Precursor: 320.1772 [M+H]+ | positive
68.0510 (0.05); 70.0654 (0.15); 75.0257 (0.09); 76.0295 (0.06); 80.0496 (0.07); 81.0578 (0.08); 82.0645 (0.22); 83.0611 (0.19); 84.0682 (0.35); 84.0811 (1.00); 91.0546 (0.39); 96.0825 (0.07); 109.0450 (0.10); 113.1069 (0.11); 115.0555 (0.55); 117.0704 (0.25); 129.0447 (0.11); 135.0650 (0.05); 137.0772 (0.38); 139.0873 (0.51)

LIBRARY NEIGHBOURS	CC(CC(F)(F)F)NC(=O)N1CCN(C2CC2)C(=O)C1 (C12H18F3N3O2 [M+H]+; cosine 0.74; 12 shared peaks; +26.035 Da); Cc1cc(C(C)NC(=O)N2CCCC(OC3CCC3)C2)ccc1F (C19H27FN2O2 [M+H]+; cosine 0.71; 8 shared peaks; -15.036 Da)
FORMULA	C17H22FN3O2
FRAGMENTS	137.0772 C9H10F+, 117.0704 C9H9+, 91.0546 C7H7+, 84.0811 C5H10N+, 84.0682 C4H8N2+, 83.0611 C4H7N2+, 82.0645 C5H8N+, 70.0654 C4H8N+
GROUPS	lactam; urea; benzene ring; piperazine; aryl fluoride
SMILES	Cc1cc(F)ccc1CCNC(=O)N1CCN(C2CC2)C(=O)C1
INSTRUMENT	Bruker timsTOF Pro 2
COLLISION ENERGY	60 eV
CCS	170.3
